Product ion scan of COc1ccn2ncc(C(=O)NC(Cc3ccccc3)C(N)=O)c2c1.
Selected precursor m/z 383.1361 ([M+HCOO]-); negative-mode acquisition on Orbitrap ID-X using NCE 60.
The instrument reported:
# Abundant, >30%
44.998 132.032 [C7H4N2O-]
# Less abundant, 5-30%
41.998 [CNO-] 147.056 [C8H7N2O-]
# Low abundance, <5%
104.037 [C6H4N2-] 188.046 [C9H6N3O2-]
